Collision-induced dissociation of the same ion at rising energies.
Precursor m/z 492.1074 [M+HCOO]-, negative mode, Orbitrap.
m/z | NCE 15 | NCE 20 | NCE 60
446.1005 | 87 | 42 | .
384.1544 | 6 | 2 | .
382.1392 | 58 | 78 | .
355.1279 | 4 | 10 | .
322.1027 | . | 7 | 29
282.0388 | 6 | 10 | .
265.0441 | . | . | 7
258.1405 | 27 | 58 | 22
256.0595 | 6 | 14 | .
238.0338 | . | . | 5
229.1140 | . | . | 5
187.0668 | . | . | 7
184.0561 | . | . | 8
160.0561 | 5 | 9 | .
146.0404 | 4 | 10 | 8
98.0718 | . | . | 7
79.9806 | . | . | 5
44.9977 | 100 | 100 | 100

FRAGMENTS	446.1005 C21H21FN3O3S2-, 382.1392 C21H21FN3OS-, 322.1027 C15H17FN3O2S-, 258.1405 C15H17FN3-
FORMULA	C21H22FN3O3S2
SMILES	CC1=C(c2ccc(F)cc2)S(=O)(=O)N=C1N1CCCN(C(=O)Cc2ccsc2)CC1
NAME	1-{4-[5-(4-FLUOROPHENYL)-4-METHYL-1,1-DIOXIDO-3-ISOTHIAZOLYL]-1,4-DIAZEPAN-1-YL}-2-(3-THIENYL)ETHANONE
